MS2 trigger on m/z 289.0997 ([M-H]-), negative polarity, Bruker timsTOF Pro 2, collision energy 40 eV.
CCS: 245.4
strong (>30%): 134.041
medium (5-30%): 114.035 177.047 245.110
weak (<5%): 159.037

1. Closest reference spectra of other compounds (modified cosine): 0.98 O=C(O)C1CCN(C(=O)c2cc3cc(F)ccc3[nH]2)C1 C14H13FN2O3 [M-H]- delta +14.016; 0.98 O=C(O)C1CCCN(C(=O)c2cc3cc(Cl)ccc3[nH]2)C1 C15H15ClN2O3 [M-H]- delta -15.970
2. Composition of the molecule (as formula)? C15H15FN2O3
3. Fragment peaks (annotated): 245.110 C14H14FN2O-, 177.047 C9H6FN2O-, 134.041 C8H5FN-, 114.035 C8H4N-
4. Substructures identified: carboxylic acid; amide; benzene ring; indole; piperidine; aryl fluoride
5. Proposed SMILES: c1(C(=O)N2CCCC(C(=O)O)C2)cc2c(F)cccc2[nH]1
